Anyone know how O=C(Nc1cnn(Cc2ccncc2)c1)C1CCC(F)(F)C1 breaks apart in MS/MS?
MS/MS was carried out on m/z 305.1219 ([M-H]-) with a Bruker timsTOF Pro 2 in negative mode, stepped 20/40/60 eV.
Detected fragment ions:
| M/Z | intensity | Ion |
| ----- | ----- | ----- |
| 108.0209 | 0.69 | C4H2N3O- |
| 193.0635 | 0.06 |  |
| 285.1162 | 1.00 | C15H14FN4O- |
| 305.1232 | 0.08 | C15H15F2N4O- |
CCS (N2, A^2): 177.1
